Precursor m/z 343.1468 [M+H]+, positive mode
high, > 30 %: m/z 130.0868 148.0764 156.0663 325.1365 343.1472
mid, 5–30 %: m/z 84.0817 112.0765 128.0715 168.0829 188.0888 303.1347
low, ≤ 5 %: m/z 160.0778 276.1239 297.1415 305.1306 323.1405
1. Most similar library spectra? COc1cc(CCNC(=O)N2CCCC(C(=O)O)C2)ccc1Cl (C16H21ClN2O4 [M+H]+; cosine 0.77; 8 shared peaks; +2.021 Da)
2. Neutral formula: C16H20F2N2O4
3. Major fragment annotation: 325.1365 C16H19F2N2O3+; 323.1405 C16H20FN2O4+; 303.1347 C16H19N2O4+; 188.0888 C9H12F2NO+; 130.0868 C6H12NO2+; 128.0715 C6H10NO2+; 112.0765 C6H10NO+; 84.0817 C5H10N+
4. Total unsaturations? 7
5. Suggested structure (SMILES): O=C(O)C1CCCN(C(=O)NCCc2ccccc2OC(F)F)C1
6. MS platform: Bruker timsTOF Pro 2
7. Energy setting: 20 eV
8. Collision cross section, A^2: 171.2
